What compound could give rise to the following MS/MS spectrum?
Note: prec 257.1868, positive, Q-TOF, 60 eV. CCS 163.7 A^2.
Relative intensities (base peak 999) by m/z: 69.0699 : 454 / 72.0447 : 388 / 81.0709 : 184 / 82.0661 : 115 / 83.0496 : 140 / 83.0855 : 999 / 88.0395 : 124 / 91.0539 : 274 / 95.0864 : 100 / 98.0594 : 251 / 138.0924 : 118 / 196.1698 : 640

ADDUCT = [M+H]+
FORMULA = C13H24N2O3
NAME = 2-[(3,3,5-trimethylcyclohexyl)formamido]ethyl carbamate
SMILES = CC1CC(C(=O)NCCOC(N)=O)CC(C)(C)C1
